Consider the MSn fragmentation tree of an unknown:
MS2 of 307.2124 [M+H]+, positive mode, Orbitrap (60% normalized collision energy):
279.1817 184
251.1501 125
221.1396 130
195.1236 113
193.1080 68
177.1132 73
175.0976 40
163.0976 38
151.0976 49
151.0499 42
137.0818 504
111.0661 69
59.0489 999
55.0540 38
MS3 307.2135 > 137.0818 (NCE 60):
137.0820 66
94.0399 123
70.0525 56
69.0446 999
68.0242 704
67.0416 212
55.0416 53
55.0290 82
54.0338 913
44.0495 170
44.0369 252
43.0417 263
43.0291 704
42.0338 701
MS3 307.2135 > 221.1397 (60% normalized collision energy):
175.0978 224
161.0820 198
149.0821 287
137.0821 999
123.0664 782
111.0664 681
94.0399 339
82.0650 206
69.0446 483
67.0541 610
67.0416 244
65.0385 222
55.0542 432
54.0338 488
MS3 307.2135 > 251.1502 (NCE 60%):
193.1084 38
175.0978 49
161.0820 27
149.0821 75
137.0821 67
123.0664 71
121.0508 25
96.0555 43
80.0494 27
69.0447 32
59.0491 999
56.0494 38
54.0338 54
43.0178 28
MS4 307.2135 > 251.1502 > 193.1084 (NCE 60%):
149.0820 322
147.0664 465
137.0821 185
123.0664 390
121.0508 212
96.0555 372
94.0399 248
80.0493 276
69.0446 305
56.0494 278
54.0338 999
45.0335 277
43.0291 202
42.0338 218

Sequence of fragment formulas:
C16H27N4O2+ -(C10H18O2)-> C6H9N4+
C16H27N4O2+ -(C5H10O)-> C11H17N4O+
C16H27N4O2+ -(C4H8)-> C12H19N4O2+ -(C3H6O)-> C9H13N4O+
Neutral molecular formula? C16H26N4O2. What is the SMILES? COCCn1c(C2CCC2)nnc1N1CCOC2(CCC2)C1.
